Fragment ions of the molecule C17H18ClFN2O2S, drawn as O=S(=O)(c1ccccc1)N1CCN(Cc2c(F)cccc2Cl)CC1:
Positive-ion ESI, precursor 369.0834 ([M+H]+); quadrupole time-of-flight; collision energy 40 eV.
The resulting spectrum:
DOMINANT, over 30%: m/z 143.006 [C7H5ClF+] 186.049 [C9H10ClFN+]
INTERMEDIATE, 5 to 30%: m/z 193.114 [C11H14FN2+]
MINOR, up to 5%: m/z 83.061 [C4H7N2+]
Ion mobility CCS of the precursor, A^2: 178.2
